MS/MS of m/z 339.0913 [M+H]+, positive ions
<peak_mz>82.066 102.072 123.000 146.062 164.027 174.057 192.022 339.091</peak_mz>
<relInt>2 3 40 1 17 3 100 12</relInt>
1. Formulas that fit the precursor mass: C16H16ClFN2O3 (+2.0 ppm), C11H21F3O4S2 (+2.0 ppm), C15H21Cl2FO3 (-3.4 ppm), C9H18F4N4OS2 (-5.3 ppm), C19H15ClN2O2 (+5.4 ppm); 105 CHNOPSFCl formulas within 10 ppm
2. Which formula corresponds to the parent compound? C16H16ClFN2O3
3. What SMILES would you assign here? Cn1c(C(=O)N2CCC(CF)(C(=O)O)C2)c(Cl)c2ccccc21
4. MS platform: Bruker timsTOF Pro 2
5. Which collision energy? 20/40/60 eV combined
6. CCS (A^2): 173.2
